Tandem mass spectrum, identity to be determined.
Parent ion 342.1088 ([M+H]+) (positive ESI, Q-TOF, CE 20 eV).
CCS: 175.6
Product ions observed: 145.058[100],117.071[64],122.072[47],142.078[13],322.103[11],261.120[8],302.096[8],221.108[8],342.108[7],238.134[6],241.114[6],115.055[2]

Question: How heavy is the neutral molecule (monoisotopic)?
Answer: 341.1010
Question: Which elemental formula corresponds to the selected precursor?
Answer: C15H18F2N3O2S+
Question: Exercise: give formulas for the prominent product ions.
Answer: 322.103 C15H17FN3O2S+; 302.096 C15H16N3O2S+; 145.058 C6H7F2N2+; 142.078 C6H9FN3+
Question: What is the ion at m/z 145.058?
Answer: C6H7F2N2+
Question: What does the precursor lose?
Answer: FH (hydrogen fluoride) to 322.103
Question: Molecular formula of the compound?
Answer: C15H17F2N3O2S
Question: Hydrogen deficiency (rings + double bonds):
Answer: 8
Question: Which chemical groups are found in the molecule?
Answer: sulfonamide; benzene ring; pyrazole
Question: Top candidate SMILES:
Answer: Cn1cc(C(F)F)c(CNS(=O)(=O)C2Cc3ccccc3C2)n1
